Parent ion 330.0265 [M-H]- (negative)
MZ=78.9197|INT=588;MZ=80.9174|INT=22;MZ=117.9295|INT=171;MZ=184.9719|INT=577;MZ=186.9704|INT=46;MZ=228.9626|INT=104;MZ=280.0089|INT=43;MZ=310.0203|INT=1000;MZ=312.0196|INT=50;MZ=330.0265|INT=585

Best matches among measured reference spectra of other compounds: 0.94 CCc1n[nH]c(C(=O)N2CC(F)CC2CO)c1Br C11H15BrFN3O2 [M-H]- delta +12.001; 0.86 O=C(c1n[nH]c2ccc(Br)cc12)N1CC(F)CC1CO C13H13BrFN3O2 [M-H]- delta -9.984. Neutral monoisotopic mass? 331.0332. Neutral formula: C12H15BrFN3O2. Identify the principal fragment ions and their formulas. 310.0203 C12H13BrN3O2-; 280.0089 C11H11BrN3O-; 228.9626 C7H6BrN2O2-; 184.9719 C6H6BrN2-; 78.9197 Br-. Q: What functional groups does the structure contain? amide; alcohol; pyrrolidine; pyrazole; aryl bromide. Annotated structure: O=C(c1[nH]nc(C2CC2)c1Br)N1CC(F)CC1CO. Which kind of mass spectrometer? Bruker timsTOF Pro 2. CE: stepped 20/40/60 eV. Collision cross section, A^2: 166.6.
